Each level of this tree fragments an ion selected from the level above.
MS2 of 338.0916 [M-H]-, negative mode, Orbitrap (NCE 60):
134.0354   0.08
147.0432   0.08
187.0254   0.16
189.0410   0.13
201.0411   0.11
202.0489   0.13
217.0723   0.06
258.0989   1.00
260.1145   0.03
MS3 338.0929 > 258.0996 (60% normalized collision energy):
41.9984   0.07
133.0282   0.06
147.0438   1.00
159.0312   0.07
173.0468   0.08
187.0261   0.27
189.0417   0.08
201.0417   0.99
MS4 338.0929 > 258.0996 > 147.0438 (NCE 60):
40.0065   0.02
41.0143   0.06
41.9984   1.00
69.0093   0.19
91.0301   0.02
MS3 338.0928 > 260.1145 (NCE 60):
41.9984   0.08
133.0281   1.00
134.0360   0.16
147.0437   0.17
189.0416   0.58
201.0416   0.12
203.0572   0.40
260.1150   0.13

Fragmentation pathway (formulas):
C13H16N5O4S- -(CH4O2S)-> C12H12N5O2-
C13H16N5O4S- -(CH2O2S)-> C12H14N5O2-
What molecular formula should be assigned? C13H17N5O4S. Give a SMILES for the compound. CC1CN(C(=O)c2cnc3[nH]c(=O)[nH]c3c2)CCN1S(C)(=O)=O.
